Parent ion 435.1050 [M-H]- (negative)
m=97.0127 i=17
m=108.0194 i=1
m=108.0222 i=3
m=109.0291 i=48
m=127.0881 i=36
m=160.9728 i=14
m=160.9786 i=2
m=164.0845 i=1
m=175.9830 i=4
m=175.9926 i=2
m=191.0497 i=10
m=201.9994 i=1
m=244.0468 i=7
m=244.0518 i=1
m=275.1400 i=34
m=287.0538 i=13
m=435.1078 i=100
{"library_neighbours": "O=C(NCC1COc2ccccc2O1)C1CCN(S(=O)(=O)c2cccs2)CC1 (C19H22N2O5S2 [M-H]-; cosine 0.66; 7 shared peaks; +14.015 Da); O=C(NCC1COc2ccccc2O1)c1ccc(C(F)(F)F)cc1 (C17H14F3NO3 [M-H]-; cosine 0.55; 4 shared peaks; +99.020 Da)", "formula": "C20H24N2O5S2", "fragments": "275.1400 C15H19N2O3-, 244.0468 C10H14NO2S2-, 191.0497 C6H11N2O3S-, 160.9728 C5H5O2S2-, 127.0881 C6H11N2O-, 109.0291 C6H5O2-, 108.0222 C6H4O2-, 97.0127 C5H5S-", "groups": "amide, sulfonamide, benzene ring, piperidine, thiophene", "smiles": "Cc1ccc(S(=O)(=O)N2CCCC(C(=O)NCC3COc4ccccc4O3)C2)s1", "name": "N-[(2,3-dihydro-1,4-benzodioxin-2-yl)methyl]-1-[(5-methylthiophen-2-yl)sulfonyl]piperidine-3-carboxamide", "instrument": "Bruker timsTOF Pro 2", "collision_energy": "20/40/60 eV combined", "ccs": "203.3"}
